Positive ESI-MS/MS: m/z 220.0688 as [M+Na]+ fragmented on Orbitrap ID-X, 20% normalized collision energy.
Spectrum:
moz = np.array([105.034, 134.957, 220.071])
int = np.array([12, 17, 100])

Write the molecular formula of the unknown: C8H11N3O3
SMILES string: O=C(O)Cn1nc2n(c1=O)CCCC2
